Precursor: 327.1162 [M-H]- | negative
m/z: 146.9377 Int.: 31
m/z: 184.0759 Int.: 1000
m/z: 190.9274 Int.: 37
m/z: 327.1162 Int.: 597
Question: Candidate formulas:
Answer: C12H23Cl2FN4O (+0.6 ppm), C15H24ClF3S (-1.4 ppm), C18H20N2O2S (-3.3 ppm), C18H17FN2O3 (+3.5 ppm), C8H15F3N8O3 (+4.7 ppm); 31 CHNOPSFCl formulas within 5 ppm
Question: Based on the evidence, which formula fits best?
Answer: C18H20N2O2S
Question: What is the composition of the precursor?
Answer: C18H19N2O2S-
Question: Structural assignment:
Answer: c1cc(Oc2ccccc2)ccc1NC(=S)NCC1CCCO1
Question: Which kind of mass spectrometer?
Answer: Orbitrap ID-X
Question: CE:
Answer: NCE 20%
